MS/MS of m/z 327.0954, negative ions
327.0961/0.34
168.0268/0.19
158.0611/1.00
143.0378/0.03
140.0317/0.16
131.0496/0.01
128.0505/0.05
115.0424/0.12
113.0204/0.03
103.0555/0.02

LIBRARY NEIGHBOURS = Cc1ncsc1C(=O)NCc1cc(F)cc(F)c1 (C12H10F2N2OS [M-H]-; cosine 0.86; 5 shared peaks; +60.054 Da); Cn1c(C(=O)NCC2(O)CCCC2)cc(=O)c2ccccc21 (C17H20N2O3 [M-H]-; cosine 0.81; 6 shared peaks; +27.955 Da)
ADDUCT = [M-H]-
NEUTRAL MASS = 328.1023
CANDIDATE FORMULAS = C10H16ClF3N6O (+0.2 ppm), C18H14F2N2O2 (+1.0 ppm), C12H24O6S2 (+3.8 ppm); 74 CHNOPSFCl formulas within 10 ppm
FORMULA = C18H14F2N2O2
SMILES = Cn1c(C(=O)NCc2ccc(F)c(F)c2)cc2ccccc2c1=O
INSTRUMENT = Bruker timsTOF Pro 2
COLLISION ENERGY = stepped 20/40/60 eV
CCS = 176.9
